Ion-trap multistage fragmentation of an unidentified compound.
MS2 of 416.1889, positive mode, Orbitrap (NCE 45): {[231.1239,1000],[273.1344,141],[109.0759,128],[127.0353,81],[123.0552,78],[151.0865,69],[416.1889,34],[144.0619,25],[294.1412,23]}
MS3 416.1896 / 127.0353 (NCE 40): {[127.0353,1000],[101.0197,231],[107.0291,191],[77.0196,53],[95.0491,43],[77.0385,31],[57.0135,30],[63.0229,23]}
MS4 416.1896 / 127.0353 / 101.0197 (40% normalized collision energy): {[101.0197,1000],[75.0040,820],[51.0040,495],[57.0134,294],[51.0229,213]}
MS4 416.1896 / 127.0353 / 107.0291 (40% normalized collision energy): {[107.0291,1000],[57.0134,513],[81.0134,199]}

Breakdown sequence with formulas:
C21H24F2N5O2+, minus C14H19N5O2 gives C7H5F2+, minus C2H2 gives C5H3F2+
C21H24F2N5O2+, minus C14H19N5O2 gives C7H5F2+, minus FH gives C7H4F+
Anyone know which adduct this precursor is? [M+H]+
What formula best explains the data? C21H23F2N5O2
Write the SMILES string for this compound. Cc1nn(-c2nc(=O)c(C)c(C)[nH]2)c(C)c1CCC(=O)NCc1c(F)cccc1F
